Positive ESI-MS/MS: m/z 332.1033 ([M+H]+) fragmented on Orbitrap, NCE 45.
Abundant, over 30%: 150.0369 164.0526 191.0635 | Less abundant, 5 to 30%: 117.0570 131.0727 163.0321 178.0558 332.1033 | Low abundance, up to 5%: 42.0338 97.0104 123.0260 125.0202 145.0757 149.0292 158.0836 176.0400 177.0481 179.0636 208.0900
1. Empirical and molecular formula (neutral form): C14H16F3N3OS
2. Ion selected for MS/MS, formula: C14H17F3N3OS+
3. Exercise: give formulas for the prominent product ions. 191.0635 C10H11N2S+, 179.0636 C9H11N2S+, 178.0558 C9H10N2S+, 164.0526 C9H10NS+, 163.0321 C8H7N2S+, 150.0369 C8H8NS+, 149.0292 C8H7NS+, 42.0338 C2H4N+
4. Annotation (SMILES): Cn1cc(-c2ccc(CCNC(=O)CCC(F)(F)F)s2)cn1
